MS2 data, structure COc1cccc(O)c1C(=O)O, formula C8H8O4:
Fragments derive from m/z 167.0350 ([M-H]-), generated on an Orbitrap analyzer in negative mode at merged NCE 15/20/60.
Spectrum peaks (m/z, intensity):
80.0263 19
108.0212 53
123.0447 100
167.0347 21
